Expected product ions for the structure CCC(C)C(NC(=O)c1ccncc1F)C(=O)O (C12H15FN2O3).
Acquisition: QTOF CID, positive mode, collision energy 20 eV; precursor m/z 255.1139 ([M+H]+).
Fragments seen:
Large (>30%): [255.115 [C12H16FN2O3+]; 209.109 [C11H14FN2O+]]
Medium (5-30%): [211.124 [C11H16FN2O+]; 161.108 [C10H13N2+]; 98.040 [C5H5FN+]]
Small (<5%): [189.104]
Collision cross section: 163.2
